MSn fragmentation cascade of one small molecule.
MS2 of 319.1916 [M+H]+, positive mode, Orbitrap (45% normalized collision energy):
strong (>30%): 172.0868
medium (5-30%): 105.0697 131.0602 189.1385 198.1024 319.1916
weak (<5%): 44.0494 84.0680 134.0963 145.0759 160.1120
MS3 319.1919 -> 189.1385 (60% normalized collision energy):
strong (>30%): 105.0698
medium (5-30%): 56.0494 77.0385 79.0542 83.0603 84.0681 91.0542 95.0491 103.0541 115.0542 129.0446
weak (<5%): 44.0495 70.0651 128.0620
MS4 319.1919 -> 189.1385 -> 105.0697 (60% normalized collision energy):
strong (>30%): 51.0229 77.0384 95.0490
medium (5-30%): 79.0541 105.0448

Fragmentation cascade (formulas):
C20H23N4+ -(C8H6N2)-> C12H17N2+ -(C4H8N2)-> C8H9+
What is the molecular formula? C20H22N4
Suggested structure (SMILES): c1ccc(CCN2CCN(c3ncnc4ccccc34)CC2)cc1
Can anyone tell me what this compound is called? 4-[4-(2-phenylethyl)piperazin-1-yl]quinazoline
